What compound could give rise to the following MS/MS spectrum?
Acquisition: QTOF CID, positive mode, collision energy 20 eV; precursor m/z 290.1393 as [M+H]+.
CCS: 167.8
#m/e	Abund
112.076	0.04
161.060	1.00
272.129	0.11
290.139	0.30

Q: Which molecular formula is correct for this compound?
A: C16H19NO4
Q: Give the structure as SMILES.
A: O=C(O)C1CCCN(C(=O)c2ccc3c(c2)CCOC3)C1
Q: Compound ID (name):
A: 1-(3,4-dihydro-1H-2-benzopyran-6-carbonyl)piperidine-3-carboxylic acid
